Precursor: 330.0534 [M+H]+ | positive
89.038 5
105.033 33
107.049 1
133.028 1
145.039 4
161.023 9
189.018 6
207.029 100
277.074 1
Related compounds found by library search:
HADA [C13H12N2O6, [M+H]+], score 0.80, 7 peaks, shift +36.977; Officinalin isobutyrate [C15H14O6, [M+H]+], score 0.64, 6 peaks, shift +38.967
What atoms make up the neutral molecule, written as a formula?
C17H12ClNO4
Top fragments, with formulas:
189.018 C10H5O4+, 161.023 C9H5O3+, 89.038 C7H5+
Sum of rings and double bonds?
12
Candidate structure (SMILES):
Cc1ccc(Cl)cc1NC(=O)c1cc2ccc(O)cc2oc1=O
Title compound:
N-(5-chloro-2-methylphenyl)-7-hydroxy-2-oxo-2H-chromene-3-carboxamide
Instrument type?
Orbitrap ID-X
Energy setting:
NCE 60
